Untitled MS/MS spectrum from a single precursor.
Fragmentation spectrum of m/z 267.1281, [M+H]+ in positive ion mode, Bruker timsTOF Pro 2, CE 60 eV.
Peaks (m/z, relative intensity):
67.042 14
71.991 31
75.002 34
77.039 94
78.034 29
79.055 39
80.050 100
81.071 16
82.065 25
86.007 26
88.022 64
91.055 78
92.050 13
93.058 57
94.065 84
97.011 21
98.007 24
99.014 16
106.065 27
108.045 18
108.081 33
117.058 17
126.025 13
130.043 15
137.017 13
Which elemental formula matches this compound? C12H18N4OS
Tentative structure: CCc1nsc(NC2CCC(=O)NC2C2CC2)n1
